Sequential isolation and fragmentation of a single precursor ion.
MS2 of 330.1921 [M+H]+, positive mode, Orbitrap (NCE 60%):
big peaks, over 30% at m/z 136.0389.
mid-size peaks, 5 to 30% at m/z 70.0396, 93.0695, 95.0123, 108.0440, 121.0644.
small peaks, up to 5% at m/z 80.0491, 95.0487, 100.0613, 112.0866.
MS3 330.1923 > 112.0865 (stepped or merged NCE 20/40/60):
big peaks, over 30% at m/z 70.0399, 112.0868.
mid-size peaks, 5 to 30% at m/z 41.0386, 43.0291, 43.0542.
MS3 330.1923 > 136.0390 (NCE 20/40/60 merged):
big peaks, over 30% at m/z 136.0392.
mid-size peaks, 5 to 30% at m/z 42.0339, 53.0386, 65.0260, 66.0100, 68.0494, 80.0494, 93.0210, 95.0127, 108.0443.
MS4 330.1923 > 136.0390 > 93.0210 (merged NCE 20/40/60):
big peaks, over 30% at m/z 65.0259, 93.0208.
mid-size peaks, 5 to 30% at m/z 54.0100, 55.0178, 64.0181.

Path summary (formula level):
C17H24N5O2+ -(C12H14N2O2)-> C5H10N3+
C17H24N5O2+ -(C10H18N4)-> C7H6NO2+ -(C2H3O)-> C5H3NO+
1. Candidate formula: C17H23N5O2
2. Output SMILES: C(CC)n1cnnc1C1CCCCN1C(=O)c1ccc(OC)nc1
